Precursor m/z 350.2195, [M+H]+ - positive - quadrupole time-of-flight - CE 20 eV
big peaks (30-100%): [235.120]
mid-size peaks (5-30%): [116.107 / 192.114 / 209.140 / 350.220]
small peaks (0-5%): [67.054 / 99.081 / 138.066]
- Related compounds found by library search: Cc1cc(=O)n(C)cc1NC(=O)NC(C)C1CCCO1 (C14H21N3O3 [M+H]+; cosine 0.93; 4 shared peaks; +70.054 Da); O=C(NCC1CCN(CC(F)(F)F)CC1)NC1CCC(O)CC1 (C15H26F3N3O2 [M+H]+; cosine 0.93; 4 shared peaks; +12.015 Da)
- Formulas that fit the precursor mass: C17H27N5O3 (+2.4 ppm), C17H27F4N3 (-5.4 ppm), C17H30ClF2N3 (+7.4 ppm), C14H28F5N3O (-8.7 ppm), C14H29ClFN7 (-10.0 ppm); 19 CHNOPSFCl formulas within 10 ppm
- Neutral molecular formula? C17H27N5O3
- What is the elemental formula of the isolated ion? C17H28N5O3+
- Structure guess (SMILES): COCC(NC(=O)NC1CCN(c2nccn(C)c2=O)CC1)C1CC1
